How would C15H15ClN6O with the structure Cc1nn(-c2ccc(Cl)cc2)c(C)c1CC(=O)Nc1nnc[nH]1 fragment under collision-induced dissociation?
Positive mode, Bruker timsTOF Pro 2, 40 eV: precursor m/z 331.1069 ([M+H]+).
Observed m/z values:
>30%	219.069,247.064
5-30%	85.051,202.043,178.042,183.092,232.041,229.053,204.047,184.099,212.094,197.072,211.087,143.074,230.037,169.080,167.073
Collision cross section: 182.3
